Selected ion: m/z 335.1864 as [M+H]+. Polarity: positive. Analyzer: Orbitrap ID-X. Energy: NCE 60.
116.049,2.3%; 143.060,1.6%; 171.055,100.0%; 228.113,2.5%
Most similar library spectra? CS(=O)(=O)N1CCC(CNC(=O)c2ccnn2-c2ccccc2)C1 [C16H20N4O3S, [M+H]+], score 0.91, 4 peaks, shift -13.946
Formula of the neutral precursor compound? C20H22N4O
Formula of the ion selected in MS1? C20H23N4O+
Give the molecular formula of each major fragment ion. 171.055 C10H7N2O+
Can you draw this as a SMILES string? CN(CCCNC(=O)c1cccn1-c1cccnc1)c1ccccc1
Which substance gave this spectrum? N-{3-[METHYL(PHENYL)AMINO]PROPYL}-1-(PYRIDIN-3-YL)-1H-PYRROLE-2-CARBOXAMIDE
